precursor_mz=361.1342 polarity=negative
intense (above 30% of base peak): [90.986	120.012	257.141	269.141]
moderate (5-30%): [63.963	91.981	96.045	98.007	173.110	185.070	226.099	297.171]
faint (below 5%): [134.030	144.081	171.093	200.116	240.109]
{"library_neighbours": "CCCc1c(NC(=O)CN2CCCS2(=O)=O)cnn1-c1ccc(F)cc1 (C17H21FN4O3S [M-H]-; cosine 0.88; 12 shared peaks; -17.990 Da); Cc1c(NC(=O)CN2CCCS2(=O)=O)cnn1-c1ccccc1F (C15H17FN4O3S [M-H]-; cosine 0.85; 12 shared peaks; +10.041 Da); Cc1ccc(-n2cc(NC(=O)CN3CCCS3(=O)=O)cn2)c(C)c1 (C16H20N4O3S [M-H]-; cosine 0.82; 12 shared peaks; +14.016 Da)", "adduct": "[M-H]-", "formula": "C17H22N4O3S", "fragments": "269.141 C15H17N4O-, 257.141 C14H17N4O-, 120.012 C3H6NO2S-, 90.986 C2H3O2S-, 63.963 O2S-", "smiles": "Cc1ccc(C)c(-n2ncc(NC(=O)CN3CCCS3(=O)=O)c2C)c1", "instrument": "Bruker timsTOF Pro 2", "collision_energy": "40 eV", "ccs": "194.7"}
